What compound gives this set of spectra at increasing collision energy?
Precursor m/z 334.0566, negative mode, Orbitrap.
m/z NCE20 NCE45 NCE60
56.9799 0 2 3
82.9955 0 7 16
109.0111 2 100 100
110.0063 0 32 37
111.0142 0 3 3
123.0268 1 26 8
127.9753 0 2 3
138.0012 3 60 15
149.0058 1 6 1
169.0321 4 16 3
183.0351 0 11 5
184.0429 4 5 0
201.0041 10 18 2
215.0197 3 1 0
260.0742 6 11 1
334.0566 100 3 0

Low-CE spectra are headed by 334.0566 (C16H16NO3S2-); high-CE spectra are headed by 109.0111 (C6H5S-).
{"adduct": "[M-H]-", "fragments": "183.0351 C8H9NO2S-; 169.0321 C8H9O2S-; 138.0012 C6H4NOS-; 123.0268 C7H7S-; 110.0063 C5H4NS-; 109.0111 C6H5S-", "formula": "C16H17NO3S2", "smiles": "CCOC(=O)c1sc(NC(=O)CSc2ccccc2)cc1C"}
